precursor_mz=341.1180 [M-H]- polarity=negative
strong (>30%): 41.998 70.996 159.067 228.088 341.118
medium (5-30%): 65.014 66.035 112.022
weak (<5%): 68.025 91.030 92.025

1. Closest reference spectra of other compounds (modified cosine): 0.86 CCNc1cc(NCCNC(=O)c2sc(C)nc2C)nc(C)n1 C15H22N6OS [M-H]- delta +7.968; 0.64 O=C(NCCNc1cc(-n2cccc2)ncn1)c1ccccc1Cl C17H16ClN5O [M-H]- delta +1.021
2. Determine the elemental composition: C16H18N6OS
3. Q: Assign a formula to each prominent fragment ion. 228.088 C11H10N5O-; 159.067 C8H7N4-; 112.022 C5H6NS-; 66.035 C4H4N-; 65.014 C3HN2-; 41.998 CNO-
4. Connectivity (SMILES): Cc1nc(C)c(C(=O)NCCNc2cc(-n3cccc3)ncn2)s1
5. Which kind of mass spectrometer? Orbitrap ID-X, MSn scans merged into one pseudo-MS2
6. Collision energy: stepped or merged NCE 20/30/40/60
